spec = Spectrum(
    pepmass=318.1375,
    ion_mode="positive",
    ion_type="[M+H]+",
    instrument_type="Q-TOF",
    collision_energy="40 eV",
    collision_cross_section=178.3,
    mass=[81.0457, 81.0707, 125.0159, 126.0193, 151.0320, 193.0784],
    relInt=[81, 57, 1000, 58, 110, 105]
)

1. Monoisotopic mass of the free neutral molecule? 317.1295
2. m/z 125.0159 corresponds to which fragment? C7H6Cl+
3. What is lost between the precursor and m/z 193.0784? C5H7N3O
4. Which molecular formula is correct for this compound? C17H20ClN3O
5. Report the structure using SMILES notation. O=C(NCc1ncc[nH]1)C1(c2cccc(Cl)c2)CCCCC1
